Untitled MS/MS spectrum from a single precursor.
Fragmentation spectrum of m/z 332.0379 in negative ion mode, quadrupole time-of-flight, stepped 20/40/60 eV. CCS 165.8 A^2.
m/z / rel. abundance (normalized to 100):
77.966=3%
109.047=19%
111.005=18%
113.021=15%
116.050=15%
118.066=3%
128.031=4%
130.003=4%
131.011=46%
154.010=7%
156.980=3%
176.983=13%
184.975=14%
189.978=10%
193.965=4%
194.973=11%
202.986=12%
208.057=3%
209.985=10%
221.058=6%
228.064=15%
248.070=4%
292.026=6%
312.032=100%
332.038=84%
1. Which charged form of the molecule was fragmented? [M-H]-
2. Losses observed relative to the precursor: FH (hydrogen fluoride) to 312.032
3. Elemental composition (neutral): C14H11F4NO2S
4. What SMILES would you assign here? O=S(=O)(NCCc1ccccc1F)c1ccc(F)c(F)c1F
